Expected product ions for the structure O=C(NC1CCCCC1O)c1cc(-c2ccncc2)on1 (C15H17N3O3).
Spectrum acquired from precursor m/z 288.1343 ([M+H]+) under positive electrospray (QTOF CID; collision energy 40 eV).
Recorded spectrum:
79.0428/129 = C5H5N+
81.0701/21 = C6H9+
92.0497/42 = C6H6N+
119.0607/265 = C7H7N2+
120.0447/57
147.0557/1000 = C8H7N2O+
Collision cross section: 181.8
